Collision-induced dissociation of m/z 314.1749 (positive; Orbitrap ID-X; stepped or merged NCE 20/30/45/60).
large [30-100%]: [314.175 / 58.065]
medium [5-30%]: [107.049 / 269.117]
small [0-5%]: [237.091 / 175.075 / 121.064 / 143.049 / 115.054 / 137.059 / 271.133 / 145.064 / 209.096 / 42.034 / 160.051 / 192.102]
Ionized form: [M]+
In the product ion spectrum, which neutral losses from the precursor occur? C2H7N (dimethylamine or ethylamine) to 269.117
Formula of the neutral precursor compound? C19H24NO3+
Predicted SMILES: COc1cc2c(cc1O)CC[N+](C)(C)C2Cc1ccc(O)cc1
What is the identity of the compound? Lotusine
